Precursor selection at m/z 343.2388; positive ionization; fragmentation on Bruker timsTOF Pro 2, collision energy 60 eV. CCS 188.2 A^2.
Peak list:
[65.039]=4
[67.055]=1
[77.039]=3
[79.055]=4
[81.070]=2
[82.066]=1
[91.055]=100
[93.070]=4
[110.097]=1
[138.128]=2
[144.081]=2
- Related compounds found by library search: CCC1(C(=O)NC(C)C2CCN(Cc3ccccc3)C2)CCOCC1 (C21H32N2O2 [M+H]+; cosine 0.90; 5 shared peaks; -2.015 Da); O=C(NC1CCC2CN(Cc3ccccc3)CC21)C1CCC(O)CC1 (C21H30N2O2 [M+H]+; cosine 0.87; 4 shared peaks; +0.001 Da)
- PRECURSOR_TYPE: [M+H]+
- Computed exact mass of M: 342.2307
- What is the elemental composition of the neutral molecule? C21H30N2O2
- Loss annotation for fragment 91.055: C14H24N2O2
- Ring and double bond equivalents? 8
- Top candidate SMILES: CC1C(NC(=O)CC2COC2)CC2(CCC2)CN1Cc1ccccc1
- Name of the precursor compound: rac-N-[(7R,8S)-6-benzyl-7-methyl-6-azaspiro[3.5]nonan-8-yl]-2-(oxetan-3-yl)acetamide
